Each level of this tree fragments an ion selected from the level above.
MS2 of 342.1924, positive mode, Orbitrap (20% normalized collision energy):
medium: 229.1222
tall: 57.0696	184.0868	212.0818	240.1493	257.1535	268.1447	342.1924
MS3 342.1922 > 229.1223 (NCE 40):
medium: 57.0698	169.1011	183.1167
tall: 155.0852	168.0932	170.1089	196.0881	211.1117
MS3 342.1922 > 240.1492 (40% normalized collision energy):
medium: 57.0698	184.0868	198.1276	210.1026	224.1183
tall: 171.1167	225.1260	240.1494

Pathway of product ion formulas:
C18H24N5O2+ -(C3H7N5)-> C15H17O2+
So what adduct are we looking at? [M+H]+
Which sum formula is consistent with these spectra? C18H23N5O2
Annotated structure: CCOC(=O)C1=C(C)Nc2nnnn2C1c1ccc(C(C)(C)C)cc1
